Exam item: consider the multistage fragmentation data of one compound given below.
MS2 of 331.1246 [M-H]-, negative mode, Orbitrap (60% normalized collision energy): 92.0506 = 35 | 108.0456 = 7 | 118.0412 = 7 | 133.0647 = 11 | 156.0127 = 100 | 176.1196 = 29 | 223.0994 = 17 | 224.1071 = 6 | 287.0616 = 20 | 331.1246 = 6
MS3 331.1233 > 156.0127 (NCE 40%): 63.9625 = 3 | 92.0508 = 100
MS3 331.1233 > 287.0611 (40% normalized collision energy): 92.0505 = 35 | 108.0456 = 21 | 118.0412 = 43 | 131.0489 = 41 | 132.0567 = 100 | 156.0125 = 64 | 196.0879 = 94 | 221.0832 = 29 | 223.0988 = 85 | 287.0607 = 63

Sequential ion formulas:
C16H19N4O2S- -(C10H13N3)-> C6H6NO2S-
C16H19N4O2S- -(C3H8)-> C13H11N4O2S-
What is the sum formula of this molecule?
C16H20N4O2S
Give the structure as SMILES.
c1(NS(=O)(=O)c2ccc(C)nc2)ccc(N2CCCCC2)nc1
